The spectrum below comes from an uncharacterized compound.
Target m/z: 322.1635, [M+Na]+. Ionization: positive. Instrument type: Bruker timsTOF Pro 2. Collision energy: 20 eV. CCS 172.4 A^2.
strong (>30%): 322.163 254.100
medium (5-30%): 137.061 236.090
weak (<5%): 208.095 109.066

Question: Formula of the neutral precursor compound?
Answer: C16H21N5O
Question: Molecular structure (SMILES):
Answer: Cc1[nH]ccc1C(=O)N1CCCC(c2n[nH]c(C3CC3)n2)C1
